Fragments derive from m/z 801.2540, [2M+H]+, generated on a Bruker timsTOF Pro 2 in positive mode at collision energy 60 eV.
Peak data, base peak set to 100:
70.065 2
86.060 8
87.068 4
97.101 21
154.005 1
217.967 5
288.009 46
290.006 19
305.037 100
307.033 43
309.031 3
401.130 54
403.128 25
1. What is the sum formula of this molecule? C18H25ClN2O4S
2. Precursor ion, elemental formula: C36H51Cl2N4O8S2+
3. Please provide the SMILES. S(=O)(=O)(c1ccc(Cl)c(C(=O)NC2CCCCC2C)c1)N1CCOCC1
